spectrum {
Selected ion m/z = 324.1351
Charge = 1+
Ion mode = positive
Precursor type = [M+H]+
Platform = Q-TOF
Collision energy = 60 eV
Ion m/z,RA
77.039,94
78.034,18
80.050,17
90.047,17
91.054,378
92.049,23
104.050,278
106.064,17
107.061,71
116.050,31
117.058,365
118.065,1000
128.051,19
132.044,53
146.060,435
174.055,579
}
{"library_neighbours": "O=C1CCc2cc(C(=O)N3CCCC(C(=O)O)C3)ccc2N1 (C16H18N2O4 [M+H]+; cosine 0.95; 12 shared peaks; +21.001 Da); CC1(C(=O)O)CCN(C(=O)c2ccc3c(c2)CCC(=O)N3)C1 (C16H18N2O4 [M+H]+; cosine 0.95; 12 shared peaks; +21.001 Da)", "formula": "C18H17N3O3", "smiles": "CC(=O)Nc1ccc(NC(=O)c2ccc3c(c2)CCC(=O)N3)cc1"}
